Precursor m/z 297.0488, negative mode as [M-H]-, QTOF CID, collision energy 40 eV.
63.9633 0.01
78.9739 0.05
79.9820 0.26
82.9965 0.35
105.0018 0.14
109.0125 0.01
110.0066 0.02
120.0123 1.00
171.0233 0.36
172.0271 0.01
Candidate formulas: C11H14N4O2S2 (+0.9 ppm), C10H18O6S2 (+5.4 ppm), C12H15N2O3PS (+6.6 ppm), C13H12F2N2O2S (-9.0 ppm), C11H6F4N6 (-9.8 ppm); 62 CHNOPSFCl formulas within 10 ppm. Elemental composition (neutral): C11H14N4O2S2. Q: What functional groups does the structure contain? sulfonamide, thiophene. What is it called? N-({1-[(thiophen-2-yl)methyl]-1H-1,2,3-triazol-4-yl}methyl)cyclopropanesulfonamide. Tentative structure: O=S(=O)(NCc1cn(Cc2cccs2)nn1)C1CC1.
